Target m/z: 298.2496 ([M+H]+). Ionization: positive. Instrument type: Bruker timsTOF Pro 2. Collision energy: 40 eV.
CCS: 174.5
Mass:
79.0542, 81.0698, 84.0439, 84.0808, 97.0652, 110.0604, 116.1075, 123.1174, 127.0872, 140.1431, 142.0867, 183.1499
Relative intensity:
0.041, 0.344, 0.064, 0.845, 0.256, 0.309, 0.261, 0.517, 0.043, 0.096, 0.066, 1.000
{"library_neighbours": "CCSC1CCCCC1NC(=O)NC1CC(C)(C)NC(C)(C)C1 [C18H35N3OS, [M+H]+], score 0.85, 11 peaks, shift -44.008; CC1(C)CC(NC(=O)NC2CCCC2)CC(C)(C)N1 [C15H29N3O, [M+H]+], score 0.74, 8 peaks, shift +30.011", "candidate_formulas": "C16H31N3O2 (+2.3 ppm), C9H28FN9O (+7.5 ppm), C11H29F2N7 (-9.8 ppm)", "formula": "C16H31N3O2", "fragments": "183.1499 C10H19N2O+, 140.1431 C9H18N+, 123.1174 C9H15+, 116.1075 C6H14NO+, 110.0604 C6H8NO+, 97.0652 C6H9O+, 84.0808 C5H10N+, 81.0698 C6H9+", "name": "3-[2-(oxolan-2-yl)ethyl]-1-(2,2,6,6-tetramethylpiperidin-4-yl)urea", "smiles": "CC1(C)CC(NC(=O)NCCC2CCCO2)CC(C)(C)N1"}
